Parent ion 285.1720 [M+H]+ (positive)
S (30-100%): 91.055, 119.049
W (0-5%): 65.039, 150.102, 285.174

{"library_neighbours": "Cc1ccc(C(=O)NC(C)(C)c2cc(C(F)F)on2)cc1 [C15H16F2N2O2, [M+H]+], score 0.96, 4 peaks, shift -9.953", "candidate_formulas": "C16H20N4O (+3.6 ppm), C10H22F2N4O3 (-4.5 ppm), C13H26F2O2S (+9.0 ppm); 16 CHNOPSFCl formulas within 10 ppm", "formula": "C16H20N4O", "precursor_ion": "C16H21N4O+", "smiles": "Cc1ccccc1C(=O)N1CCCC(c2nncn2C)C1", "instrument": "Bruker timsTOF Pro 2", "collision_energy": "40 eV", "ccs": "163.5"}
